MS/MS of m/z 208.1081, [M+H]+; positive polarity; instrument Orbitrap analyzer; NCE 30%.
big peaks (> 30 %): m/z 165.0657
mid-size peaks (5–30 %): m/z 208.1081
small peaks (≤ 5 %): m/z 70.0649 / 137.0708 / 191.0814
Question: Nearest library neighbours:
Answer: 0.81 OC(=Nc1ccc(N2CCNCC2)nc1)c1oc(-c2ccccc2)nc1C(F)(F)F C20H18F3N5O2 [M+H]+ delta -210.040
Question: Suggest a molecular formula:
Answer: C10H13N3O2
Question: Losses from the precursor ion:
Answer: H3N (ammonia) to 191.0814
Question: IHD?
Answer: 6
Question: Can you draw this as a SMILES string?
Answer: O=C(O)c1ccc(N2CCNCC2)nc1
